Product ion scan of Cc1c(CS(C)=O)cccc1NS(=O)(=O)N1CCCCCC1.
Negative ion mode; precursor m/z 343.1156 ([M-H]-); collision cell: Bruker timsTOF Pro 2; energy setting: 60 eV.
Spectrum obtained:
MAJOR (over 30%): 106.0657 [C7H8N-]. MODERATE (5 to 30%): 134.0609, 162.0598 [C6H12NO2S-], 120.0818 [C8H10N-], 63.9612 [O2S-], 64.9697 [HO2S-]. MINOR (up to 5%): 118.0661 [C8H8N-], 116.0505 [C8H6N-].
Ion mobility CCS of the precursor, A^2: 191.0
